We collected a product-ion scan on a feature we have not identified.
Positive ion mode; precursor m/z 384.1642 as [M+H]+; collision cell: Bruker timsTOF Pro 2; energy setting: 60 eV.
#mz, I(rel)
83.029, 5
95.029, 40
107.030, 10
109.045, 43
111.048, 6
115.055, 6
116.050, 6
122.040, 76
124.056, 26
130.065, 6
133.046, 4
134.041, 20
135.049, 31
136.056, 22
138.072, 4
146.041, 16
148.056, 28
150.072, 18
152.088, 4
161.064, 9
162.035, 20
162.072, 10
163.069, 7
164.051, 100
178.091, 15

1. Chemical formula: C20H19F2N5O
2. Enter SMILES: CC1CN(c2ccccc2F)CCN1C(=O)c1cn(-c2ccc(F)cc2)nn1
3. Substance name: 4-(2-fluorophenyl)-1-[1-(4-fluorophenyl)-1H-1,2,3-triazole-4-carbonyl]-2-methylpiperazine
